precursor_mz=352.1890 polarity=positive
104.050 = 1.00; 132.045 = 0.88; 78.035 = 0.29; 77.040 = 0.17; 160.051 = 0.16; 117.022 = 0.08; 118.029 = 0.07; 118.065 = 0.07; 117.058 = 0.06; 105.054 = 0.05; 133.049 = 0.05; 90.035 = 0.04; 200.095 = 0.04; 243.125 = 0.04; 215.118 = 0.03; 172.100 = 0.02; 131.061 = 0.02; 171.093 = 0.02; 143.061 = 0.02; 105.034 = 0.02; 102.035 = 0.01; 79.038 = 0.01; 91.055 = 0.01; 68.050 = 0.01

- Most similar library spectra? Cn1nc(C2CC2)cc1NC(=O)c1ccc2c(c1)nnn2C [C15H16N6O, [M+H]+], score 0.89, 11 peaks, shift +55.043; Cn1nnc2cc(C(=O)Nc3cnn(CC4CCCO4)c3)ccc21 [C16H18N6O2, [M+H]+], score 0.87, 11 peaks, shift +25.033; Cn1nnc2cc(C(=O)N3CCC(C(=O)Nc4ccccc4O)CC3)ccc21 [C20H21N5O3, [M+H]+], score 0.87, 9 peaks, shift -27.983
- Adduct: [M+H]+
- Which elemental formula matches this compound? C18H21N7O
- Assign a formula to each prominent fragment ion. 243.125 C13H15N4O+, 160.051 C8H6N3O+, 90.035 C6H4N+, 78.035 C5H4N+, 77.040 C6H5+
- Structural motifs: amide, benzene ring, pyrrolidine
- Proposed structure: O=C(c1ccc2nnn(C)c2c1)N1CCCC1Cn1cc(C2CC2)nn1
- Instrument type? Bruker timsTOF Pro 2
- Energy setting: 60 eV
- Collision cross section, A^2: 188.2
